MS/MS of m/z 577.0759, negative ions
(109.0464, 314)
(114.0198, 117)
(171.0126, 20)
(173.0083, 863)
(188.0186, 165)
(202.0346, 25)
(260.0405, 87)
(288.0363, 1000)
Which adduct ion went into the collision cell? [2M-H]-. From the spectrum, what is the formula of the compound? C11H12FNO5S. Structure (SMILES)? Cc1cccc(F)c1S(=O)(=O)N1CC(O)(C(=O)O)C1. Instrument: Bruker timsTOF Pro 2. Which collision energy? 40 eV. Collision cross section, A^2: 210.9.
